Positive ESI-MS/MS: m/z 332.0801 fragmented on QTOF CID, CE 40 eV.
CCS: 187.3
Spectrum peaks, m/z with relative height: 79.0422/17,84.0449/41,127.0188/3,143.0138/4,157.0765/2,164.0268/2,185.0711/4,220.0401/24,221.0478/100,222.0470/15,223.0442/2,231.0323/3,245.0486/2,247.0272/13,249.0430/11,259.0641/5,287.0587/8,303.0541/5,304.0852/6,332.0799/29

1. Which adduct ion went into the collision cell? [M+H]+
2. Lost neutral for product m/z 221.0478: C5H5NO2
3. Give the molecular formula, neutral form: C16H14ClN3O3
4. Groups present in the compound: amide, lactam, benzene ring, pyridine, aryl chloride
5. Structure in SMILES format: O=C1CCC(C(=O)Nc2ccc(Oc3ccncc3)c(Cl)c2)N1
